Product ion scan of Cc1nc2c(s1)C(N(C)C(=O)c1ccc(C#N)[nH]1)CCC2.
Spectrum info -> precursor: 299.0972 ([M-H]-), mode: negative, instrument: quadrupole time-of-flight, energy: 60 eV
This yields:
1) Masse 89.014 Int. 1.00 "C5HN2-"
2) Masse 90.022 Int. 0.78 "C5H2N2-"
3) Masse 91.030 Int. 0.16 "C5H3N2-"
4) Masse 104.038 Int. 0.02 "C6H4N2-"
5) Masse 118.016 Int. 0.02 "C6H2N2O-"
6) Masse 146.036 Int. 0.02 "C7H4N3O-"
CCS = 174.3
